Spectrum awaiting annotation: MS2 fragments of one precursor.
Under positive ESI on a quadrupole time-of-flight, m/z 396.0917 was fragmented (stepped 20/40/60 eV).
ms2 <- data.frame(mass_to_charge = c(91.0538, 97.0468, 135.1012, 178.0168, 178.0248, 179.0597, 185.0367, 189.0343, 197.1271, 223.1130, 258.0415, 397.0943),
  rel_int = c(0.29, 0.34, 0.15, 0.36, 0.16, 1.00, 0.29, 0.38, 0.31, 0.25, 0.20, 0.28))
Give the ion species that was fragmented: [M+H]+. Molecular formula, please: C18H18FNO6S. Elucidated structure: COc1ccc(S(=O)(=O)N2CCOCC2c2cccc(F)c2)cc1C(=O)O.
